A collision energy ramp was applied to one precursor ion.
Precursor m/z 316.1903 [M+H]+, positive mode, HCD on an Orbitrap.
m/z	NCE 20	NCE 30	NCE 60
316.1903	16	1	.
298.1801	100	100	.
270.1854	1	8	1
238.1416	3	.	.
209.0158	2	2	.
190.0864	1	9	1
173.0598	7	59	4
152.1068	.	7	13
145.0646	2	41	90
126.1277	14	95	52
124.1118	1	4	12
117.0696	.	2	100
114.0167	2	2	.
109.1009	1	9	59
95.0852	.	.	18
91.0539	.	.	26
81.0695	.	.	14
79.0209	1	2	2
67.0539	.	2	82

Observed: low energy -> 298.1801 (C19H24NO2+) base peak; high energy -> 117.0696 (C9H9+) base peak.
Composition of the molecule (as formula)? C19H25NO3. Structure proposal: O=C(O)C(CC(=O)N1CC2CCCCC2C1)Cc1ccccc1. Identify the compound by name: Mitiglinide.
